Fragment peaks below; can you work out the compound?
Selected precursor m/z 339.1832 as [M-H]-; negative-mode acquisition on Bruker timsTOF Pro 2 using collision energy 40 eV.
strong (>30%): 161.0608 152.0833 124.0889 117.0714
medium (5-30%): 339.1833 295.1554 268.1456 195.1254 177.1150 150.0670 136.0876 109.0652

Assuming [M-H]-, what neutral mass results? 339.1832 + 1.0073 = 340.1905 Da.
Formula: C19H24N4O2, +1.6 ppm, RDBE 10 (one of 38 candidates at 10 ppm).
Sub-formulas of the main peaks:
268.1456 C16H18N3O-, loss of C3H5NO
195.1254 C9H15N4O-, loss of C10H8O
177.1150 C9H13N4-, loss of C10H10O2
161.0608 C10H9O2-, loss of C9H14N4
152.0833 C7H10N3O-, loss of C12H13NO
150.0670 C7H8N3O-, loss of C12H15NO
136.0876 C7H10N3-, loss of C12H13NO2
124.0889 C6H10N3-, loss of C13H13NO2
117.0714 C9H9-, loss of C10H14N4O2
For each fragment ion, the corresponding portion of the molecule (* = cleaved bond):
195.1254 *N1CCOC(c2nc(C(C)C)n[nH]2)C1
136.0876 *CC(*)c1nc(C(C)C)n[nH]1
124.0889 *C(*)c1nc(C(C)C)n[nH]1
117.0714 *c1ccc2c(c1)CCC2
Confirmed: CC(C)c1n[nH]c(C2CN(C(=O)c3ccc4c(c3)CCC4)CCO2)n1 (C19H24N4O2).
